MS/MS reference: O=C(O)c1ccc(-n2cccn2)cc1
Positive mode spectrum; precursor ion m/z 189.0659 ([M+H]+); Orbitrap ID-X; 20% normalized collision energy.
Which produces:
118.0648 [0.067]
145.0758 [0.156] [C9H9N2+]
189.0658 [1.000] [C10H9N2O2+]
